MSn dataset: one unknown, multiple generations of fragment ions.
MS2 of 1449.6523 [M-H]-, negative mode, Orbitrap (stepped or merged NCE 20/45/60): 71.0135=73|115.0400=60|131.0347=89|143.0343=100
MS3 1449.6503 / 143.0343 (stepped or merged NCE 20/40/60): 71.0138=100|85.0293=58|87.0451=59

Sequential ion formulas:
C68H105O33-, minus C62H98O29 gives C6H7O4-
Based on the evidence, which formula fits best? C68H106O33
Connectivity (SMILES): CC=C(C)C(=O)OC1C(OC(C)=O)C23C(O)OC4(CCC5C6(C)CCC(OC7OC(C(=O)O)C(O)C(OC8OC(CO)C(O)C(O)C8OC8OC(C)C(O)C(O)C8OC8OCC(O)C(O)C8O)C7OC7OC(CO)C(O)C(O)C7O)C(C)(C)C6CCC5(C)C4(C)CC2OC(C)=O)C3CC1(C)C
